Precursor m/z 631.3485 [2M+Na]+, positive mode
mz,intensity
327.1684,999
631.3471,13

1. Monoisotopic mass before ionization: 304.1787
2. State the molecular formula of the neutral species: C17H24N2O3
3. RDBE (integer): 7
4. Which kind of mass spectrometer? Bruker timsTOF Pro 2
5. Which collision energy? 20/40/60 eV combined
6. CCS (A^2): 262.6
